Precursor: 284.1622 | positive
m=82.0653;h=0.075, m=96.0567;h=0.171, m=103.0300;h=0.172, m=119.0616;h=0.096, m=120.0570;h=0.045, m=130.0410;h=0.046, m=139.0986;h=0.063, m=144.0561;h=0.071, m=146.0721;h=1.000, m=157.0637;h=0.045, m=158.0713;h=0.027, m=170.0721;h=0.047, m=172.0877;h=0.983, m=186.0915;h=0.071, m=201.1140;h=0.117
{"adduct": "[M+H]+", "formula": "C14H17N7", "precursor_ion": "C14H18N7+", "smiles": "Cc1nc(CN2CCN(c3ccc(C#N)cn3)CC2)n[nH]1", "instrument": "Bruker timsTOF Pro 2", "collision_energy": "40 eV", "ccs": "174.0"}
